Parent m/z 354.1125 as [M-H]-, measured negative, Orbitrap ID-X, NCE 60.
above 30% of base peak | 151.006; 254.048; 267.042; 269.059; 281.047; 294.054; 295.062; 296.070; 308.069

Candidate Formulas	C18H18ClN5O (-0.6 ppm), C10H22ClN7O3S (+1.2 ppm), C16H22FN3OS2 (+2.7 ppm), C14H24F2NO3PS (+4.3 ppm); 38 CHNOPSFCl formulas within 5 ppm
Formula	C18H18ClN5O
Class	Benzene and substituted derivatives / Aniline and substituted anilines
Smiles	OCCCNc1cc(-c2ccnc(Nc3cccc(Cl)c3)n2)ccn1
